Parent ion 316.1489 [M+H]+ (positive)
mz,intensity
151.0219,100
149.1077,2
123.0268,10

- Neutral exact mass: 315.1405
- Which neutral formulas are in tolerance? C17H21N3OS (+3.5 ppm), C14H19F2N3O3 (+6.9 ppm), C18H22NO2P (+8.9 ppm), C11H26NO7P (-9.7 ppm); 34 CHNOPSFCl formulas within 10 ppm
- Give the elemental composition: C17H21N3OS
- Formula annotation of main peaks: 151.0219 C8H7OS+, 123.0268 C7H7S+
- 2D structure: CSc1ccccc1C(=O)N1CCCC1c1c(C)n[nH]c1C
- Instrument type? Bruker timsTOF Pro 2
- Energy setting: 40 eV
